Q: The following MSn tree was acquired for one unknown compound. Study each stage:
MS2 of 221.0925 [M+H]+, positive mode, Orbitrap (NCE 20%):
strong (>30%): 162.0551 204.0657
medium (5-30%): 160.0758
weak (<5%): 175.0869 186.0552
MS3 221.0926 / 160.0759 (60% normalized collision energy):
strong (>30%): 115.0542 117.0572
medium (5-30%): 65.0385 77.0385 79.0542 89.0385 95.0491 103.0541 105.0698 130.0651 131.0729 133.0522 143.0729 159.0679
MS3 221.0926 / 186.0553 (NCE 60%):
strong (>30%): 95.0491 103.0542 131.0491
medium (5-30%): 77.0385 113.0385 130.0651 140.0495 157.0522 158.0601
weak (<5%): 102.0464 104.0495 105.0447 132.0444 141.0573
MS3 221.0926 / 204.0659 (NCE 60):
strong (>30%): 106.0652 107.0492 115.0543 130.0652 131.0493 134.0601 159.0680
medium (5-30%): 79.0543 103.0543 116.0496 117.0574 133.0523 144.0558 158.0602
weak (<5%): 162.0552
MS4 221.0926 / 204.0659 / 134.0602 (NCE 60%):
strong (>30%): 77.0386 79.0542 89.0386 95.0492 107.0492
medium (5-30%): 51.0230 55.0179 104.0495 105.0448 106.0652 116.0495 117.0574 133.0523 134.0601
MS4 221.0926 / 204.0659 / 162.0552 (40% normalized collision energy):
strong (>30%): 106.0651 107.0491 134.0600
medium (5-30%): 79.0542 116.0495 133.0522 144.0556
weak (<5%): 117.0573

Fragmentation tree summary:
C11H13N2O3+, minus CH3NO2 gives C10H10NO+
C11H13N2O3+, minus H5NO gives C11H8NO2+
C11H13N2O3+, minus H3N gives C11H10NO3+, minus C3H2O2 gives C8H8NO+
C11H13N2O3+, minus H3N gives C11H10NO3+, minus C2H2O gives C9H8NO2+
Question: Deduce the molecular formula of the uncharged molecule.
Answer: C11H12N2O3
Question: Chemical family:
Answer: Organoheterocyclic compounds > Indoles and derivatives > Tryptamines and derivatives
Question: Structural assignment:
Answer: NC(Cc1c[nH]c2ccc(O)cc12)C(=O)O
Question: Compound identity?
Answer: 5-hydroxy-L-tryptophan
